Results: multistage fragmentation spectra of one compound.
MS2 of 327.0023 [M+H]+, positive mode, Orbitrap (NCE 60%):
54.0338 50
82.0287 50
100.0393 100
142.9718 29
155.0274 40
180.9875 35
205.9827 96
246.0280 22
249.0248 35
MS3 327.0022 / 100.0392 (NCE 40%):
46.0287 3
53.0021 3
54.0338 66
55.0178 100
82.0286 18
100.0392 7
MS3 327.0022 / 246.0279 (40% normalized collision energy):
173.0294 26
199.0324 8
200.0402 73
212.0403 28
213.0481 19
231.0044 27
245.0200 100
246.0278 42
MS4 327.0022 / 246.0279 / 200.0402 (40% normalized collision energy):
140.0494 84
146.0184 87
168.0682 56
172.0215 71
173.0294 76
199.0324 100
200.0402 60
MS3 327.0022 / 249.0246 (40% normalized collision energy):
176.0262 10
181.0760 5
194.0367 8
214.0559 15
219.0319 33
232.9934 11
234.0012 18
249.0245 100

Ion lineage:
C13H12ClN2O2S2+, minus CH2ClO2 gives C12H10N2S2+, minus CH2S gives C11H8N2S+
Predicted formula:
C13H11ClN2O2S2
Translate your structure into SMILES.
CSc1ncc(CC(=O)O)c(Sc2ccc(Cl)cc2)n1
